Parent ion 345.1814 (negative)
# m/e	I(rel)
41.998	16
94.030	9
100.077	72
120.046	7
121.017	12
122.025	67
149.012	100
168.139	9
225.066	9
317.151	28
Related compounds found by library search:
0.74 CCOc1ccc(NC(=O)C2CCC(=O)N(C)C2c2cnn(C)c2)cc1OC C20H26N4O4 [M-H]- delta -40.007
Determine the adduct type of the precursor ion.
[M-H]-
Which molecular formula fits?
C19H26N2O4
Identify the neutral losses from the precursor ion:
C2H4 (ethylene) to 317.151
Diagnostic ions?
41.998 = cyanate
Tentative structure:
CC(C)(C)C(=O)N1CCC(C(=O)Nc2ccc3c(c2)OCCO3)CC1
Which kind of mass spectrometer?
Orbitrap ID-X
Energy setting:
NCE 60%
